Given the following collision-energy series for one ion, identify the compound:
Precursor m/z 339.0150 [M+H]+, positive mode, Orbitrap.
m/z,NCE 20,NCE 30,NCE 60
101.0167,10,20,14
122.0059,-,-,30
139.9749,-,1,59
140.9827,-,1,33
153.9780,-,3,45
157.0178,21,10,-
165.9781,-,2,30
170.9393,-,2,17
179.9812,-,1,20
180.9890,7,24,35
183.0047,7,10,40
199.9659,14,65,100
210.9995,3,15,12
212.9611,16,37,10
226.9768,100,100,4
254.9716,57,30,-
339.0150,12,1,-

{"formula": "C11H10N6OS3", "smiles": "Cn1nnnc1SCC(=O)Nc1nc(-c2cccs2)cs1"}
